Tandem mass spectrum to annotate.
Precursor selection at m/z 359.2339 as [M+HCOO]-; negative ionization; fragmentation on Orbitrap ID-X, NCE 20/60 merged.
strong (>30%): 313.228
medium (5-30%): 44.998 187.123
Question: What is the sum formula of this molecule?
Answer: C20H30N2O
Question: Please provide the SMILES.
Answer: CCCC(CCC)C(=O)Nc1c2c(nc3c1CCC3)CCCC2
Question: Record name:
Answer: N-{1H,2H,3H,5H,6H,7H,8H-CYCLOPENTA[B]QUINOLIN-9-YL}-2-PROPYLPENTANAMIDE
